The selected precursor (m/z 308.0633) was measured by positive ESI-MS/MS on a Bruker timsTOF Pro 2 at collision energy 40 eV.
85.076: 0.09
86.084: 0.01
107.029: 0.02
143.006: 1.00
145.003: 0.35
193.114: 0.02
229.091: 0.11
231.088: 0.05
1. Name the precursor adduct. [M+H]+
2. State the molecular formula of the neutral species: C11H15ClFN3O2S
3. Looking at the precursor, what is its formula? C11H16ClFN3O2S+
4. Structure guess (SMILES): O=S(N)(=O)N1CCN(Cc2ccc(Cl)c(F)c2)CC1
